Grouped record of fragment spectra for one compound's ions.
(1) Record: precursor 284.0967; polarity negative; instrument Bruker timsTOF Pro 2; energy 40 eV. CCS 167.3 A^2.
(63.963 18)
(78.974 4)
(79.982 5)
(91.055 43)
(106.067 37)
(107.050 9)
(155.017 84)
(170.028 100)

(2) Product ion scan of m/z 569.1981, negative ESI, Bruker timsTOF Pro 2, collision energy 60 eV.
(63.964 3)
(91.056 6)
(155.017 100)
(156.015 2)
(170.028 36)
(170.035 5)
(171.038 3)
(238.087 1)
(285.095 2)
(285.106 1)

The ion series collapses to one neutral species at 285.1040 from 284.0967 as [M-H]-; 285.1027 from 569.1981 as [2M-H]-.
Which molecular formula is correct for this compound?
C13H19NO4S
Identify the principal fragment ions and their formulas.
from the [2M-H]- precursor, 170.028 C7H8NO2S-; 155.017 C7H7O2S-; 91.056 C7H7-
Output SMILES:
Cc1ccc(S(=O)(=O)NC(CC(C)C)C(=O)O)cc1
Proper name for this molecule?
4-methyl-2-(4-methylbenzenesulfonamido)pentanoic acid
